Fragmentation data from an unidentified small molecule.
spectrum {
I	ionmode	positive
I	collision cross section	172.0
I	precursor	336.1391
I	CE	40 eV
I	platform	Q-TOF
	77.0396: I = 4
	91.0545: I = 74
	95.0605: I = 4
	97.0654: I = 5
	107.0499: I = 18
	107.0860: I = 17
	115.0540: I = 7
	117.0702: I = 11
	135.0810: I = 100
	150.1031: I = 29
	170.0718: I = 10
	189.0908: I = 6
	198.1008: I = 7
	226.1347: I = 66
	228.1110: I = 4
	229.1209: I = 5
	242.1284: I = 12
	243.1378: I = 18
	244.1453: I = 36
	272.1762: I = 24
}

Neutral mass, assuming [M+H]+: 336.1391 - 1.0073 = 335.1318 Da.
Formula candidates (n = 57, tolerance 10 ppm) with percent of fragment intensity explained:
C14H26NO4PS -0.6 ppm, 97%
C14H18FN7S -3.0 ppm, 95%
C14H15F2N7O +3.6 ppm, 95%
C16H21N3O3S +4.4 ppm, 100%
Rather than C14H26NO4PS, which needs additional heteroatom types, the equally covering C16H21N3O3S is selected (+4.4 ppm, RDBE 8).
Main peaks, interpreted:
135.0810 C9H11O+, loss of C7H11N3O2S
117.0702 C9H9+, loss of C7H13N3O3S
115.0540 C9H7+, loss of C7H15N3O3S
107.0860 C8H11+, loss of C8H11N3O3S
107.0499 C7H7O+, loss of C9H15N3O2S
91.0545 C7H7+, loss of C9H15N3O3S; benzyl/tropylium
77.0396 C6H5+, loss of C10H17N3O3S; phenyl
Substructures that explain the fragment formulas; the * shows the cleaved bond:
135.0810 *Cc1ccccc1OCC
91.0545 *Cc1ccccc1*
77.0396 *c1ccccc1*
Pretty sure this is CCOc1ccccc1CS(=O)(=O)c1nnc2n1CCCCC2 - formula checks out as C16H21N3O3S.
